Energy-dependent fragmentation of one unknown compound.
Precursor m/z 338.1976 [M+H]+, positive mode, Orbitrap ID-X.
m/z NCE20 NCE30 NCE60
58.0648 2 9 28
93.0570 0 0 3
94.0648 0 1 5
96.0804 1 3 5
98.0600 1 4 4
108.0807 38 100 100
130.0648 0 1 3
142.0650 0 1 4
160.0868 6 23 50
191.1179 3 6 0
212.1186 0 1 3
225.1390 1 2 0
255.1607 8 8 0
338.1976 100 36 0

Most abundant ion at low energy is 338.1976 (C19H24N5O+); at high energy it is 108.0807 (C7H10N+).
{"formula": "C19H23N5O", "smiles": "c12ccccc1nc(N1CC3CN(Cc4cc(C)on4)CC3C1)n2C"}
